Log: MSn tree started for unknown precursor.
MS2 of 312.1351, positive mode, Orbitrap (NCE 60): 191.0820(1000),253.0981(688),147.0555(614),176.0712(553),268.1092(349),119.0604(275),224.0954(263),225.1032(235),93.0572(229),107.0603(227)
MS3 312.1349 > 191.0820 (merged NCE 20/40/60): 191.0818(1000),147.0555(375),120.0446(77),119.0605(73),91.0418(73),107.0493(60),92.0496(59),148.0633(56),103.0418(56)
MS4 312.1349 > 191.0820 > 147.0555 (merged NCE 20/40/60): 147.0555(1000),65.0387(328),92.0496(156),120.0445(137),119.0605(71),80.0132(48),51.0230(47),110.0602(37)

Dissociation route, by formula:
C17H18N3O3+ -(C7H7NO)-> C10H11N2O2+ -(C2H4O)-> C8H7N2O+
By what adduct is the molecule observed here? [M+H]+
From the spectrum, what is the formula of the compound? C17H17N3O3
Can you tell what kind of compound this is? Organoheterocyclic compounds > Benzodiazepines
Annotated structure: COc1cc2c(cc1OC)C(c1ccc(N)cc1)=NNC(=O)C2
Name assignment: CFM-2
